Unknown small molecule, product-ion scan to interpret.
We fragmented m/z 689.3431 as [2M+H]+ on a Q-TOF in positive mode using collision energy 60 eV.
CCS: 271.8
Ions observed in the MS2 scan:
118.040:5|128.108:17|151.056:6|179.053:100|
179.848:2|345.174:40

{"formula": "C18H24N4OS", "smiles": "CCSCc1ccc(C(=O)N2CCC(c3n[nH]c(C)n3)CC2)cc1"}
